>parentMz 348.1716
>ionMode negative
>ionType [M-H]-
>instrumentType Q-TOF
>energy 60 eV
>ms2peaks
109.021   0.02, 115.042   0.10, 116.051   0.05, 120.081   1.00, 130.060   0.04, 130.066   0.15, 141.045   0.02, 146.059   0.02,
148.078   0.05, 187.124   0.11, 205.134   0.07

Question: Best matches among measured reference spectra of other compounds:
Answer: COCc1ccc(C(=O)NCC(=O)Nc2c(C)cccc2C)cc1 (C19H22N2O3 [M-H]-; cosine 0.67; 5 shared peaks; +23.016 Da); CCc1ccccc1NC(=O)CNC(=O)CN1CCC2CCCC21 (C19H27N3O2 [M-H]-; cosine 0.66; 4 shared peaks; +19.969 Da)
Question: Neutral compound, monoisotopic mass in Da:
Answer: 349.1790
Question: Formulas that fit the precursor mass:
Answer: C21H23N3O2 (-0.4 ppm), C18H24FN3O3 (-3.7 ppm), C9H26F2N7O3P (-4.0 ppm), C10H25F2N5O6 (+4.5 ppm), C15H25F2N3O4 (-7.0 ppm); 37 CHNOPSFCl formulas within 10 ppm
Question: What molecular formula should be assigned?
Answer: C21H23N3O2
Question: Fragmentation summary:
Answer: 205.134 C12H17N2O-, 187.124 C12H15N2-, 130.066 C9H8N-, 120.081 C8H10N-, 115.042 C8H5N-
Question: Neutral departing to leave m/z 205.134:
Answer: C9H5NO
Question: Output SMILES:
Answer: CCN(CC(=O)Nc1c(C)cccc1C)C(=O)c1ccc2[nH]ccc2c1
Question: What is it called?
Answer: N-(2,6-dimethylphenyl)-2-[N-ethyl-1-(1H-indol-5-yl)formamido]acetamide
